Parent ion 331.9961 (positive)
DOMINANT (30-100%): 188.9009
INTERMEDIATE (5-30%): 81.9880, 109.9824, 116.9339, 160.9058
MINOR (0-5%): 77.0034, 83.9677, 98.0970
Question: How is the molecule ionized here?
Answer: [M+H]+
Question: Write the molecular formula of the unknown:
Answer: C12H14BrNO3S
Question: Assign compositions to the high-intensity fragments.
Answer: 188.9009 C5H2BrOS+, 160.9058 C4H2BrS+, 81.9880 C4H2S+
Question: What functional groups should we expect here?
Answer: carboxylic acid; amide; piperidine; thiophene; aryl bromide
Question: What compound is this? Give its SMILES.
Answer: O=C(O)C1C(C)CCCN1C(=O)c1sccc1Br
Question: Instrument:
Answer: Bruker timsTOF Pro 2
Question: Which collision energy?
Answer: 60 eV
Question: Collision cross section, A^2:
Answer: 158.9
